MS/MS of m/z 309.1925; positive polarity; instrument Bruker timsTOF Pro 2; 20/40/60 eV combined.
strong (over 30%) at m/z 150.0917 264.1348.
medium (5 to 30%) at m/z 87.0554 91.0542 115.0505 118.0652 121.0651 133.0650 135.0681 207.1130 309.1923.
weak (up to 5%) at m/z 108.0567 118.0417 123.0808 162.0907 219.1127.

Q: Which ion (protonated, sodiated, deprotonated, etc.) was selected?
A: [M+H]+
Q: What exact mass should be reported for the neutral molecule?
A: 308.1848
Q: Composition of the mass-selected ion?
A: C15H25N4O3+
Q: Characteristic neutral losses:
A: C2H7N (dimethylamine or ethylamine) to 264.1348
Q: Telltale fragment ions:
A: 91.0542 = benzyl/tropylium
Q: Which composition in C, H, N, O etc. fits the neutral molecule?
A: C15H24N4O3
Q: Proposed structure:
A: c1(OC)cccc(C(CNC(=O)CNC(=O)CN)N(C)C)c1
